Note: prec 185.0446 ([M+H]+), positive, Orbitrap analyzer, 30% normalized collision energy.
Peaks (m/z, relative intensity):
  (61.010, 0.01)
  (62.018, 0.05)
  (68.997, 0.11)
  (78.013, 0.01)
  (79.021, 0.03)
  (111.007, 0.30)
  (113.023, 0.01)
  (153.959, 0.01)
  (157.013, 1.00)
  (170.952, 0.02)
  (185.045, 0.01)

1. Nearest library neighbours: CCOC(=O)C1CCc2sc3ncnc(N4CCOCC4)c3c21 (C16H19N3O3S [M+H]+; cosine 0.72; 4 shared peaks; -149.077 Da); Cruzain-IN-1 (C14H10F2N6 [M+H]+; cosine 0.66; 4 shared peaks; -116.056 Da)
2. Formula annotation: C8H8O5
3. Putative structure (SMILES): CCOc1cc(C(=O)O)oc(=O)c1
